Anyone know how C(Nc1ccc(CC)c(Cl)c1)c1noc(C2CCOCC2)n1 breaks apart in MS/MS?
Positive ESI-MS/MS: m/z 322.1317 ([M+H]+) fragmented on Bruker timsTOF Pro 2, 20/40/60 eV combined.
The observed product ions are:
103.0551 ... 3% "C8H7+"; 118.0659 ... 3% "C8H8N+"; 124.0082 ... 3% "C7H5Cl+"; 132.0725 ... 2%; 140.0274 ... 6% "C7H7ClN+"; 147.0924 ... 2%; 152.0269 ... 3% "C8H7ClN+"; 153.0344 ... 24%; 158.0834 ... 5%; 159.0815 ... 8%; 164.0143 ... 3%; 168.0584 ... 100% "C9H11ClN+"; 174.1035 ... 29%; 180.0333 ... 5% "C8H7ClN3+"; 181.0402 ... 5% "C11H5N2O+"; 210.0802 ... 6% "C10H13ClN3+"; 286.1555 ... 26% "C16H20N3O2+"; 287.1632 ... 25% "C16H21N3O2+"; 293.0933 ... 15% "C14H16ClN3O2+"; 322.1320 ... 3% "C16H21ClN3O2+"
